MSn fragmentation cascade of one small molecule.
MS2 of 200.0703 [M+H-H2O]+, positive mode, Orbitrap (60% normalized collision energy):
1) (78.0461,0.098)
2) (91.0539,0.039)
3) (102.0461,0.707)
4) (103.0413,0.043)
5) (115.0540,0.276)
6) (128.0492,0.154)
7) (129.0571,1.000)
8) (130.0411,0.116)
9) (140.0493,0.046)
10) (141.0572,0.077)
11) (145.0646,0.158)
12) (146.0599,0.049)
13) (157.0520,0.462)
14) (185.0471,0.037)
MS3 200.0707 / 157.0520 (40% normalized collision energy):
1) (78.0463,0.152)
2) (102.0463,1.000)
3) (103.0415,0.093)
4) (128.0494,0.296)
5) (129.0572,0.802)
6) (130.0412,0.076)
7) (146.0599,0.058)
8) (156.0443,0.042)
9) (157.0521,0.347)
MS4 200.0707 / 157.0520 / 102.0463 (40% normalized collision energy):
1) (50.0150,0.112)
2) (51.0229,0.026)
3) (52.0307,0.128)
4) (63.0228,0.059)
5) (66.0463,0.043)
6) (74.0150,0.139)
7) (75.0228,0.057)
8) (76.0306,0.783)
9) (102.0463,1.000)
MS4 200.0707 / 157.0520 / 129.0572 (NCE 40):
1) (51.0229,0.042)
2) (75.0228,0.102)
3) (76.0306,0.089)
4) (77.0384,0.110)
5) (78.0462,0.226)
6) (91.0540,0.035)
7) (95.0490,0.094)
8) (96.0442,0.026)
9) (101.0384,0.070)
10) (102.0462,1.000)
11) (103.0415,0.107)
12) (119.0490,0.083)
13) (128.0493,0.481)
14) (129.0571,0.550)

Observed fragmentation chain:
C12H10NO2+, minus C2H3O gives C10H7NO+, minus C2HNO gives C8H6+
C12H10NO2+, minus C2H3O gives C10H7NO+, minus CO gives C9H7N+
Formula: C12H11NO3
Smiles: COc1cccc(-c2c[nH]cc2C(=O)O)c1
